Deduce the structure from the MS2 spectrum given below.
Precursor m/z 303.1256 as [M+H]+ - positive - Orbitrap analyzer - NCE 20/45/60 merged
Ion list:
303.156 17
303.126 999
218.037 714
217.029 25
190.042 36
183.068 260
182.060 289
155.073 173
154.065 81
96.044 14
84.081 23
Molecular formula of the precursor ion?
C17H20ClN2O+
Dominant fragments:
218.037 C12H9ClNO+; 182.060 C12H8NO+; 155.073 C11H9N+
Which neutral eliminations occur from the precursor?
C5H11N (piperidine) to 218.037
Assigned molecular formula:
C17H19ClN2O
How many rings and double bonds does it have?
9
Detected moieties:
tertiary amine, benzene ring, pyridine, piperidine, aryl chloride
Best-matching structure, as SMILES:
Clc1ccccc1Oc1ncccc1CN1CCCCC1
